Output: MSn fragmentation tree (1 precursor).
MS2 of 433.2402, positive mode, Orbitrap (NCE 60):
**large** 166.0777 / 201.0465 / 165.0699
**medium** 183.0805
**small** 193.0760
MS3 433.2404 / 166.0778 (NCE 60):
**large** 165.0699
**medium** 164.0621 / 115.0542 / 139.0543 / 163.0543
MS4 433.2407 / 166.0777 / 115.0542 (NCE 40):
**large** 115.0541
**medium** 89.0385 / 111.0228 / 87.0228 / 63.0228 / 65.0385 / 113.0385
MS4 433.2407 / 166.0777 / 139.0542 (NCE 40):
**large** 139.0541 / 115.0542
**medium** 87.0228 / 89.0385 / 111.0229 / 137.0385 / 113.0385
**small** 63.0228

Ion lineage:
C28H34ClN2+, minus C15H24ClN2 gives C13H10+, minus C4H3 gives C9H7+
C28H34ClN2+, minus C15H24ClN2 gives C13H10+, minus C2H3 gives C11H7+
1. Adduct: [M+H]+
2. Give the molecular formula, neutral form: C28H33ClN2
3. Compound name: Buclizine
4. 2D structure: CC(C)(C)c1ccc(CN2CCN(C(c3ccccc3)c3ccc(Cl)cc3)CC2)cc1
